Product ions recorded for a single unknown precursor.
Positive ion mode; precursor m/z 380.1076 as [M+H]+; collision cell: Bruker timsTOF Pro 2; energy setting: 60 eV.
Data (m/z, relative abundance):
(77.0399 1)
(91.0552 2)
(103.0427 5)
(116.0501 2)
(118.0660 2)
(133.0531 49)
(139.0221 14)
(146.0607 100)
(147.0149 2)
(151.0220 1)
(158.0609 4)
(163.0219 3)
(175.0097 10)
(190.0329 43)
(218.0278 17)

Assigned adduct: [M+H]+. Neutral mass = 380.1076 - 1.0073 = 379.1003 Da.
Taking C20H17N3O3S from the 135 candidates at 10 ppm (+3.3 ppm error, RDBE 14).
The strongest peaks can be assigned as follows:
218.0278 C11H8NO2S+, loss of C9H10N2O
190.0329 C10H8NOS+, loss of C10H10N2O2
175.0097 C9H5NOS+, loss of C11H13N2O2
158.0609 C10H8NO+, loss of C10H10N2O2S
146.0607 C9H8NO+, loss of C11H10N2O2S
133.0531 C8H7NO+, loss of C12H11N2O2S
103.0427 C7H5N+, loss of C13H13N2O3S
Substructure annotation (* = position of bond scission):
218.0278 *C(=O)c1csc(-c2ccc(OC)cc2)n1
190.0329 *c1csc(-c2ccc(OC)cc2)n1
175.0097 *Oc1ccc(-c2nc(*)cs2)cc1
All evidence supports C20H17N3O3S with the connectivity COc1ccc(-c2nc(C(=O)N3c4ccccc4CC3C(N)=O)cs2)cc1.
